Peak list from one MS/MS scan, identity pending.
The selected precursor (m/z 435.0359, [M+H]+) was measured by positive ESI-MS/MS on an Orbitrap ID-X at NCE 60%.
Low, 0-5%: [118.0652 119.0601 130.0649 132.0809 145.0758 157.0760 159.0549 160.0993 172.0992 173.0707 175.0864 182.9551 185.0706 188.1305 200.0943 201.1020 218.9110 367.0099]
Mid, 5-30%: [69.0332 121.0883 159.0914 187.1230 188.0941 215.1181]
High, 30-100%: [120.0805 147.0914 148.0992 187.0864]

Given [M+H]+, one obtains M = 435.0359 - 1.0073 = 434.0286 Da.
Allowing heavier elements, C19H19BrN2O3S fits at -3.1 ppm (RDBE 11).
Can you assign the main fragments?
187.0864 C11H11N2O+, loss of C8H9BrO2S
159.0914 C10H11N2+, loss of C9H9BrO3S
148.0992 C9H12N2+, loss of C10H8BrO3S
147.0914 C9H11N2+, loss of C10H9BrO3S
121.0883 C8H11N+, loss of C11H9BrNO3S
120.0805 C8H10N+, loss of C11H10BrNO3S
69.0332 C4H5O+, loss of C15H15BrN2O2S
Record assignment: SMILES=O=C(C1CC1)N1CCCc2ccc(NS(=O)(=O)c3ccc(Br)cc3)cc21; formula=C19H19BrN2O3S
